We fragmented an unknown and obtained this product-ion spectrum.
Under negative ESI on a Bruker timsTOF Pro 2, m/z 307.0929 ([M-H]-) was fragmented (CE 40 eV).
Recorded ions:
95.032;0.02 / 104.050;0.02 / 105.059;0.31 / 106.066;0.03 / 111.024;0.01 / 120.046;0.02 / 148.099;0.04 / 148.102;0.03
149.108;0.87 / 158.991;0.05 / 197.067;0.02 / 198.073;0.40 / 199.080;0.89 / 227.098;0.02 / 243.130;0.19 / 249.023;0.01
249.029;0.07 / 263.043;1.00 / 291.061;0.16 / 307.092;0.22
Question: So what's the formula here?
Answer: C15H17FN2O2S
Question: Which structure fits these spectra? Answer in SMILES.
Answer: CN(C)Cc1cccc(NS(=O)(=O)c2cccc(F)c2)c1
Question: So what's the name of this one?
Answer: N-{3-[(dimethylamino)methyl]phenyl}-3-fluorobenzene-1-sulfonamide
